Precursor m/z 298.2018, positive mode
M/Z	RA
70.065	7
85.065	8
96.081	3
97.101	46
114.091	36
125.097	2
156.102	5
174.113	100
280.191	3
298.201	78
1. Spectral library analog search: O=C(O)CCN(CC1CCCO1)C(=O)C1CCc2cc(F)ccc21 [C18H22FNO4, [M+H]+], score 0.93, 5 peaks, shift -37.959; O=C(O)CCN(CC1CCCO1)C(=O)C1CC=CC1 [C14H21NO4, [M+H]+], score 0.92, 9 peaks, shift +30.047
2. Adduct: [M+H]+
3. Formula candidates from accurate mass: C16H27NO4 (+1.7 ppm), C10H28N5O3P (+5.2 ppm), C14H24FN5O (-6.6 ppm), C9H24FN7O3 (+6.9 ppm), C16H28ClN3 (-8.9 ppm); 12 CHNOPSFCl formulas within 10 ppm
4. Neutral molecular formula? C16H27NO4
5. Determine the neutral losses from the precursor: H2O (water) to 280.191
6. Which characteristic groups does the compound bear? carboxylic acid, amide
7. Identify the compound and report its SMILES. CC1CCCC(C(=O)N(CCC(=O)O)CC2CCCO2)C1
8. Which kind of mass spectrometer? Bruker timsTOF Pro 2
9. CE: stepped 20/40/60 eV
10. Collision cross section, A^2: 172.0
